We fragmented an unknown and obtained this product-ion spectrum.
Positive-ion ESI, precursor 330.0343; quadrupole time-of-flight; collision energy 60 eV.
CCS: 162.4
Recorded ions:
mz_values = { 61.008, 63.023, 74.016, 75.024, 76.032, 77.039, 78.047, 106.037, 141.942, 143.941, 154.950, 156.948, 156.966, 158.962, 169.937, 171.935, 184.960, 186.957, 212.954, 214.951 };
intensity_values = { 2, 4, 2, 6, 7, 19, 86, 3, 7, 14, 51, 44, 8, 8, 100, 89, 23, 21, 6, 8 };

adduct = [M+H]+
neutral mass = 329.0263
precursor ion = C13H17BrNO4+
fragments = 169.937 C6H3BrO+; 154.950 C6H4Br+; 78.047 C6H6+
diagnostic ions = 77.039 = phenyl
formula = C13H16BrNO4
rdbe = 6
groups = carboxylic acid, amide, methoxy, benzene ring, aryl bromide
smiles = COc1ccc(Br)c(C(=O)NC(C(=O)O)C(C)C)c1
